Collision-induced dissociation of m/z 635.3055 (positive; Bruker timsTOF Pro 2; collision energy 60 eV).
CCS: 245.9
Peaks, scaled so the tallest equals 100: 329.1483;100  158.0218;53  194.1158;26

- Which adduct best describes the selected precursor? [2M+Na]+
- Give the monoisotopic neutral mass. 306.1580
- Any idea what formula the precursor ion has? C32H44N4NaO8+
- What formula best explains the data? C16H22N2O4
- How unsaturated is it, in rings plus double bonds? 7
- Functional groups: ester, amide, pyridine, long alkyl chain
- 2D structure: Cc1ccc(C(=O)OCC(=O)N2CCCCCCC2)c(=O)[nH]1
